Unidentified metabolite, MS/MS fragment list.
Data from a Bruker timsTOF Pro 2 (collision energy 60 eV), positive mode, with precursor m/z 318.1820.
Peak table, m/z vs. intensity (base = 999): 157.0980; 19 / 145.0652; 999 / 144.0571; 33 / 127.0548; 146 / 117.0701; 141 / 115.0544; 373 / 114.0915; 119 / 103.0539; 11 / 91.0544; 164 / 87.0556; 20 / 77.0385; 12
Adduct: [M+H]+
Neutral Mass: 317.1739
Precursor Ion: C17H24N3O3+
Formula: C17H23N3O3
Rdbe: 8
Smiles: Cc1c(CNC(=O)NCCN2CCOCC2)oc2ccccc12
Name: 3-[(3-methyl-1-benzofuran-2-yl)methyl]-1-[2-(morpholin-4-yl)ethyl]urea
